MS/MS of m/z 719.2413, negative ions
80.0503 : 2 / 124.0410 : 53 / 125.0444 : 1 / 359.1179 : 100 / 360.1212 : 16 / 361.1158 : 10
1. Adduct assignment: [2M-H]-
2. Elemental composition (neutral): C19H21ClN2O3
3. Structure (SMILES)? Cc1cc(O)cc(=O)n1CCC(=O)NC(c1ccc(Cl)cc1)C1CC1
4. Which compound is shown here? N-[(4-chlorophenyl)(cyclopropyl)methyl]-3-(4-hydroxy-6-methyl-2-oxo-1,2-dihydropyridin-1-yl)propanamide
5. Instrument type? Bruker timsTOF Pro 2
6. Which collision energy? 20/40/60 eV combined
7. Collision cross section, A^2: 260.5
